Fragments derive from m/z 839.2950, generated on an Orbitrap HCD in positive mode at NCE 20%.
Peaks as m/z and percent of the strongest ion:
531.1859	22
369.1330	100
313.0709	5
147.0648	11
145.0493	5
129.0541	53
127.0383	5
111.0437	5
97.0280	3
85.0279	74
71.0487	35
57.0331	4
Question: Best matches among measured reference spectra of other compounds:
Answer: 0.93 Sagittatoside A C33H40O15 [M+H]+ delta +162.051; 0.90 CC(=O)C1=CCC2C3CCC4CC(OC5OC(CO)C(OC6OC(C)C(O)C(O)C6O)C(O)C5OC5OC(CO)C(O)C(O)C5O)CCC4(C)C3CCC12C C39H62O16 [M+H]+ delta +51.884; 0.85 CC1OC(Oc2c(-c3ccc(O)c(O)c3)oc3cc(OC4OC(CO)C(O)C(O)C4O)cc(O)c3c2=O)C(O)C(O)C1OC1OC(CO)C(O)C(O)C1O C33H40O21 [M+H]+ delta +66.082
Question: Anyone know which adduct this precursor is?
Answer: [M+H]+
Question: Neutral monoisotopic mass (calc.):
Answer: 838.2895
Question: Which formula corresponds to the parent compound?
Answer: C39H50O20
Question: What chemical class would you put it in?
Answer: Flavonoid glycosides
Question: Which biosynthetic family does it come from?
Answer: Shikimates and Phenylpropanoids / Flavonoids
Question: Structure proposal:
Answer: COc1ccc(-c2oc3c(CC=C(C)C)c(OC4OC(CO)C(O)C(O)C4O)cc(O)c3c(=O)c2OC2OC(C)C(O)C(O)C2OC2OC(CO)C(O)C(O)C2O)cc1
Question: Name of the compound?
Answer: Epimedin A
Question: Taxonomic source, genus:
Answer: Epimedium
